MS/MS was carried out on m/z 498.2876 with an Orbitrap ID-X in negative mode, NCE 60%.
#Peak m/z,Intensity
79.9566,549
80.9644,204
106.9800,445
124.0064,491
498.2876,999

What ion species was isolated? [M-H]-
Formulas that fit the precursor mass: C27H38FN5O3 (-2.0 ppm), C24H47F2NO3S2 (-3.3 ppm), C26H45NO6S (-3.8 ppm), C22H42ClN9S (-4.7 ppm); 50 CHNOPSFCl formulas within 5 ppm
Molecular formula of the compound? C26H45NO6S
Formula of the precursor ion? C26H44NO6S-
Identify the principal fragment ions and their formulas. 124.0064 C2H6NO3S-, 106.9800 C2H3O3S-, 80.9644 HO3S-, 79.9566 O3S-
NP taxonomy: Terpenoids; Steroids
Proposed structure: CC(CCC(=O)NCCS(=O)(=O)O)C1CCC2C3C(O)CC4CC(O)CCC4(C)C3CCC12C
Which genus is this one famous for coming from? Homo
